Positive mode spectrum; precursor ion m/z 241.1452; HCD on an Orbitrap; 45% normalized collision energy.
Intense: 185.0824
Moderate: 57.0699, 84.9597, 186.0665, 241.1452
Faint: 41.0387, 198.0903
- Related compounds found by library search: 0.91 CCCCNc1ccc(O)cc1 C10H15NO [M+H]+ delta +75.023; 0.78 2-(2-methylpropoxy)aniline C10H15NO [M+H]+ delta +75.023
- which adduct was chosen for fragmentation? [M+H]+
- What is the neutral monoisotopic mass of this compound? 240.1375
- Proposed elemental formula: C14H16N4
- Give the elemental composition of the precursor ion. C14H17N4+
- Assign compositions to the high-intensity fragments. 185.0824 C10H9N4+; 57.0699 C4H9+
- Based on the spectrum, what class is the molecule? Organoheterocyclic compounds > Quinolines and derivatives > Imidazoquinolines
- Chemical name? Imiquimod
- Deduced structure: CC(C)Cn1cnc2c(N)nc3ccccc3c21
